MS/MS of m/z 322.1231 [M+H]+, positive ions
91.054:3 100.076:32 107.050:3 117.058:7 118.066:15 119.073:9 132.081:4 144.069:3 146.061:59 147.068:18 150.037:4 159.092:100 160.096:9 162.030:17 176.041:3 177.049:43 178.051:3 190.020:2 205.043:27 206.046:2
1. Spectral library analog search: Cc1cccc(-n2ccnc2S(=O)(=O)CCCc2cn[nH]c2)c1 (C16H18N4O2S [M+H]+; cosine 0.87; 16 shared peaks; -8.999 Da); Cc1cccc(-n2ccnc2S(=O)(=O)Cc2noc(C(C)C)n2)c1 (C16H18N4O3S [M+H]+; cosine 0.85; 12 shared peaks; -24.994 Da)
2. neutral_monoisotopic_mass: 321.1147
3. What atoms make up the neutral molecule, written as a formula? C15H19N3O3S
4. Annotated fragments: 177.049 C9H9N2S+; 159.092 C10H11N2+; 100.076 C5H10NO+
5. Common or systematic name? N-ethyl-3-{[1-(3-methylphenyl)-1H-imidazol-2-yl]sulfonyl}propanamide
6. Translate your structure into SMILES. C(CC(=O)NCC)S(=O)(=O)c1nccn1-c1cccc(C)c1
7. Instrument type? Bruker timsTOF Pro 2
8. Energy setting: 40 eV
9. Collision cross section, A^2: 173.8
